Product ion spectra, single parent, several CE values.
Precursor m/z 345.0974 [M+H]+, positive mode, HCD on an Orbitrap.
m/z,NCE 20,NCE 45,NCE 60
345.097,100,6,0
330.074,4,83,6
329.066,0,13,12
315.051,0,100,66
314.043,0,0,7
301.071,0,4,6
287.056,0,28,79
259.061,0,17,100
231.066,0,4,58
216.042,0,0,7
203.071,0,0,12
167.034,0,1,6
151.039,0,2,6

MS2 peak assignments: 330.074 C17H14O7+; 329.066 C17H13O7+; 315.051 C16H11O7+; 287.056 C15H11O6+
Which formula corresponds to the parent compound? C18H16O7
Chemotaxonomic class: Flavonoids / O-methylated flavonoids
Biosynthetic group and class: Shikimates and Phenylpropanoids; Flavonoids; Flavonols
Annotated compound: Pachypodol
Which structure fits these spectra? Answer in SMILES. c1cc(-c2oc3cc(OC)cc(O)c3c(=O)c2OC)cc(OC)c1O
Anyone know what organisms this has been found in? Pogostemon cablin, Physalis coztomatl, Melicope viticina, Melicope semecarpifolia, among others
